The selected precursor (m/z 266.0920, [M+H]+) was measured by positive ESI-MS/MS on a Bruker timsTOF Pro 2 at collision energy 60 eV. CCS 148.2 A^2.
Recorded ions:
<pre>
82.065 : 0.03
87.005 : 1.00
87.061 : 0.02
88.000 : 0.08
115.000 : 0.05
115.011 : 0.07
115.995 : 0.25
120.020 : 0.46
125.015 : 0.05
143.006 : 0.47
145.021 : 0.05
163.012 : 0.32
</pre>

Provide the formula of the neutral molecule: C10H11F4N3O
Which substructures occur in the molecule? amide, piperidine, pyrazole, trifluoromethyl
What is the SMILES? O=C(c1[nH]ncc1C(F)(F)F)N1CCC(F)CC1
